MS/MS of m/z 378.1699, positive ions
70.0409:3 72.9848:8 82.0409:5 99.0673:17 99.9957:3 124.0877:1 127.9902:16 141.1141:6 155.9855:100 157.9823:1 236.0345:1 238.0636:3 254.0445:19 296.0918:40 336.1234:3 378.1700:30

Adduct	[M+H]+
Candidate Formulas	C15H25ClFN5O3 (-1.0 ppm), C18H24ClN5O2 (+2.0 ppm), C18H23F4NO3 (+3.2 ppm), C17H25F2NO6 (-6.3 ppm); 85 CHNOPSFCl formulas within 10 ppm
Formula	C18H24ClN5O2
Groups	amide; pyridine; aryl chloride
Smiles	CC(C)n1cnnc1CNC(=O)c1cnc(OC2CCCCC2)c(Cl)c1
Name	5-chloro-6-(cyclohexyloxy)-N-{[4-(propan-2-yl)-4H-1,2,4-triazol-3-yl]methyl}pyridine-3-carboxamide
Instrument	Bruker timsTOF Pro 2
Collision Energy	stepped 20/40/60 eV
Ccs	205.2
